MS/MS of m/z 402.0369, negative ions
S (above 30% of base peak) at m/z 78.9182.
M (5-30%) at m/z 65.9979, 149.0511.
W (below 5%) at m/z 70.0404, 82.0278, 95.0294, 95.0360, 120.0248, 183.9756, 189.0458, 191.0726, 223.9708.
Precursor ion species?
[M-H]-
What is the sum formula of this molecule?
C17H15BrFN5O
Inferred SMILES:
Cc1ccc(NC(=O)c2nnn(Cc3ccc(F)cc3)c2N)c(Br)c1
MS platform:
Orbitrap ID-X
CE:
60% (normalized)
